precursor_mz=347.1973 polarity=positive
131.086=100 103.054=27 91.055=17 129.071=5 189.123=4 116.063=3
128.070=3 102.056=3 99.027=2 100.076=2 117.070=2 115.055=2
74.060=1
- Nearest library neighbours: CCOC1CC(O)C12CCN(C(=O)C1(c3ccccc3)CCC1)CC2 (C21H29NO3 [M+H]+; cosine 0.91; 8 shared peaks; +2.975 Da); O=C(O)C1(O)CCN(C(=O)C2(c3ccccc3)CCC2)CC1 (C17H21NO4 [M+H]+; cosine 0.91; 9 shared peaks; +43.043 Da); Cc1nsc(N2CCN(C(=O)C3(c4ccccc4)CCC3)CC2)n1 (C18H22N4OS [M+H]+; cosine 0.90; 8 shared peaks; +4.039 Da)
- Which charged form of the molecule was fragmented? [M+H]+
- Uncharged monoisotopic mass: 346.1893
- State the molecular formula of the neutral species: C19H26N2O4
- Resolved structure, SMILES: CN(CC(=O)O)CC1CN(C(=O)C2(c3ccccc3)CCC2)CCO1
- Which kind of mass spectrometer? Bruker timsTOF Pro 2
- CE: 40 eV
- Collision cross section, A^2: 177.8
